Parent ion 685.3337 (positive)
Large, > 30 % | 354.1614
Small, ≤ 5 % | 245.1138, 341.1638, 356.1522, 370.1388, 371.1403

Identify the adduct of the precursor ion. [2M+Na]+
Composition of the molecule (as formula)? C18H25N3OS
What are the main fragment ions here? 354.1614 C18H25N3NaOS+
Instrument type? Bruker timsTOF Pro 2
Which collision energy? 20/40/60 eV combined
Collision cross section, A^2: 242.2
